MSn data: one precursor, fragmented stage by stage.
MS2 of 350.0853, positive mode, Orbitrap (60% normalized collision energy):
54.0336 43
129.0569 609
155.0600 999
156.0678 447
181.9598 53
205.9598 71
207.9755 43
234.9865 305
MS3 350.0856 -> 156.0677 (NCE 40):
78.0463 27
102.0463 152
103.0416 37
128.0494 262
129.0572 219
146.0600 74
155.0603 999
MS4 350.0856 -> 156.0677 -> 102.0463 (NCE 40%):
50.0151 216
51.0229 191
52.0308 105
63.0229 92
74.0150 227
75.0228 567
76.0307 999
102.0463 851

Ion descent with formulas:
C16H21BrN3O+ -(C6H13BrNO)-> C10H8N2+ -(C2H2N2)-> C8H6+
{"adduct": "[M+H]+", "formula": "C16H20BrN3O", "smiles": "CCC1CN(Cc2cnn(-c3ccc(Br)cc3)c2)CC1O"}
